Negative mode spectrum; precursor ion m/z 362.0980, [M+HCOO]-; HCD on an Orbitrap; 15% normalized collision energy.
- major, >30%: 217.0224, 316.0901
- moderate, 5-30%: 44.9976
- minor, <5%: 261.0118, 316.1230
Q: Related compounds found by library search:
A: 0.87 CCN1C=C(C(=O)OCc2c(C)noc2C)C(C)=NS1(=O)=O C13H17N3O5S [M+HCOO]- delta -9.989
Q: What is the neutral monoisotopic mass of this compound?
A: 317.0998
Q: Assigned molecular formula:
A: C16H16FN3OS
Q: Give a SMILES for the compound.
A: CC(C)(C)NC(=O)c1csc2nc(-c3ccc(F)cc3)cn12
